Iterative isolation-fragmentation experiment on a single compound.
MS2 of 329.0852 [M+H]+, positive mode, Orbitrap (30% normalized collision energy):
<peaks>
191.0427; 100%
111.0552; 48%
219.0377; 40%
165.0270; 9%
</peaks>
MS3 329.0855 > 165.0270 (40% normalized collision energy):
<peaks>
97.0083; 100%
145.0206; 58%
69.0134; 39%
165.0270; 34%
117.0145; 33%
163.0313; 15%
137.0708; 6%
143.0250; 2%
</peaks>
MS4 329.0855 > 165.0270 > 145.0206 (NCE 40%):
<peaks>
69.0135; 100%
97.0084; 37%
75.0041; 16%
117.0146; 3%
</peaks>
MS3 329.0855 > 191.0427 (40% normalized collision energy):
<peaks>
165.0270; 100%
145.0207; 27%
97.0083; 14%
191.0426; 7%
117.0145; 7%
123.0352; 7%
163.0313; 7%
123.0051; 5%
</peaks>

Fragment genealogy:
C13H12F3N4O3+ -(C8H8N2O2)-> C5H4F3N2O+ -(FH)-> C5H3F2N2O+
C13H12F3N4O3+ -(C6H6N2O2)-> C7H6F3N2O+
Formula	C13H11F3N4O3
Smiles	CC(C(=O)Nc1ncccc1O)n1nc(C(F)(F)F)ccc1=O
